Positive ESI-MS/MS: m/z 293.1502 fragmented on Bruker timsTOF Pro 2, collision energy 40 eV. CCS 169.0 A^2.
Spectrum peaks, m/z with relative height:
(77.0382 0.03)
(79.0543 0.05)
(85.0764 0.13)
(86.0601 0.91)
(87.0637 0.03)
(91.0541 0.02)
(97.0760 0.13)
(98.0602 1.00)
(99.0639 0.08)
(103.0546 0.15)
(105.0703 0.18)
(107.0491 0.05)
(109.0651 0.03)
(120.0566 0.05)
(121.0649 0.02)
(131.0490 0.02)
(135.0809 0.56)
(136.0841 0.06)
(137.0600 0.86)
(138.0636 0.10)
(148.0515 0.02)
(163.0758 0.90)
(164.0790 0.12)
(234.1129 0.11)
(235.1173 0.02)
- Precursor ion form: [M+H]+
- What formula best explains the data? C15H20N2O4
- Connectivity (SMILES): COc1ccc2c(c1)OCC(C(=O)NCCNC(C)=O)C2
- Compound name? N-{2-[(7-methoxy-3,4-dihydro-2H-1-benzopyran-3-yl)formamido]ethyl}acetamide
